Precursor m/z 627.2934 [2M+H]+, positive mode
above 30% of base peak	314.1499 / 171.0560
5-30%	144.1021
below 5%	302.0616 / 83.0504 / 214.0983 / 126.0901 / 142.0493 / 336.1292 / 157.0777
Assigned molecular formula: C17H19N3O3
2D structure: C(=O)(c1c[nH]nc1-c1ccccc1)N1CCOC2(CCOC2)C1
Instrument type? Bruker timsTOF Pro 2
CE: stepped 20/40/60 eV
Collision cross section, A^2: 231.4
